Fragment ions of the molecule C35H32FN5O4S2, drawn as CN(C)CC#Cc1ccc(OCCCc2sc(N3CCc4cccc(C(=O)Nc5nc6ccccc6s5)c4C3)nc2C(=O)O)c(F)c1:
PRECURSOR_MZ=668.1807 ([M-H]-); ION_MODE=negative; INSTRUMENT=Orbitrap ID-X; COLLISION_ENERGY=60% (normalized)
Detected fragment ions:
57.9752:21 124.0222:4 134.0065:100 139.0332:2 148.0326:30 149.0175:18 192.0826:6 279.0588:58 308.0853:3
